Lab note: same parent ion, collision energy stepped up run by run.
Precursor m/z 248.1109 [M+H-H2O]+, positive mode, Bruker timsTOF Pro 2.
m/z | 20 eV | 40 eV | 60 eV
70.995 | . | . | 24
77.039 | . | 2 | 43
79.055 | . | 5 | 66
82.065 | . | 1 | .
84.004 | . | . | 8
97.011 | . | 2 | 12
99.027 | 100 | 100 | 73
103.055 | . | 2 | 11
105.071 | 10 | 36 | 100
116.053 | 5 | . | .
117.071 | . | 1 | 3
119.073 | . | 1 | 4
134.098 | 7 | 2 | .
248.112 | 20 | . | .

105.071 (C8H9+) becomes the base peak at high energy, while 99.027 (C5H7S+) holds that role at low energy.
- Can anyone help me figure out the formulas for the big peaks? 105.071 C8H9+, 103.055 C8H7+, 99.027 C5H7S+, 97.011 C5H5S+, 79.055 C6H7+, 77.039 C6H5+, 70.995 C3H3S+
- Molecular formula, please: C14H19NO2S
- Best-matching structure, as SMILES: Cc1ccc(CC(=O)NCC2(O)CCSC2)cc1
